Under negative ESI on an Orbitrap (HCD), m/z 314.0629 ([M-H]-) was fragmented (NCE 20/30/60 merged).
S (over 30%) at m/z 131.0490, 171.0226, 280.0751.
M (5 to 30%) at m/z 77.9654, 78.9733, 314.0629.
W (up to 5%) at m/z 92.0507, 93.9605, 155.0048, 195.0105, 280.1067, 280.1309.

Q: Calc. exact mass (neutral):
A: 315.0711
Q: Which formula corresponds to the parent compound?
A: C12H17N3O3S2
Q: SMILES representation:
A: NS(=O)(=O)c1ccc(NC(=S)NCC2CCCO2)cc1
